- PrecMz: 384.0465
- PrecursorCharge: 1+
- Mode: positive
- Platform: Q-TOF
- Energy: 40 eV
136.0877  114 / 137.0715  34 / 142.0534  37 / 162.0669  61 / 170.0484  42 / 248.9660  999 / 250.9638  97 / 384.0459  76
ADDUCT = [M+H]+
FORMULA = C17H14BrN5O
SMILES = O=C(Nc1cnc(C2CC2)nc1)c1cnn(-c2cccc(Br)c2)c1
